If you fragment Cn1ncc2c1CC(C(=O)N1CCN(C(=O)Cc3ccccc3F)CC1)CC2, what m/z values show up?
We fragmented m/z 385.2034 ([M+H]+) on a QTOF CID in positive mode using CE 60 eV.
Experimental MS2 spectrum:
high [above 30% of base peak] | 109.0451 [C7H6F+]	135.0921 [C8H11N2+]
mid [5-30%] | 77.0391 [C6H5+]	87.0922 [C4H11N2+]	93.0579	94.0656 [C6H8N+]	95.0610	108.0812 [C7H10N+]	119.0612	120.0687 [C7H8N2+]	133.0763 [C8H9N2+]
low [below 5%] | 80.0500 [C5H6N+]	83.0298	91.0548	106.0659	118.0655 [C8H8N+]	163.0870 [C9H11N2O+]
Ion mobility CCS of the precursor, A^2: 181.7
